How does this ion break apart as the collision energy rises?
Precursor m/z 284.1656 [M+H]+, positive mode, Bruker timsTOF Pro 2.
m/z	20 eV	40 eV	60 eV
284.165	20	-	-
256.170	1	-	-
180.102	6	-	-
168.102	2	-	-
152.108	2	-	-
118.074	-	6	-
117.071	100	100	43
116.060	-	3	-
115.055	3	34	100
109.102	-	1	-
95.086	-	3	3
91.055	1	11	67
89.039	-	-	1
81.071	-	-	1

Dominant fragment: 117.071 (C9H9+) at low energy, 115.055 (C9H7+) at high energy.
FORMULA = C18H21NO2
SMILES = O=C1CC2(CCCCC2)C(=O)N1CC=Cc1ccccc1
NAME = 2-(3-phenylprop-2-en-1-yl)-2-azaspiro[4.5]decane-1,3-dione
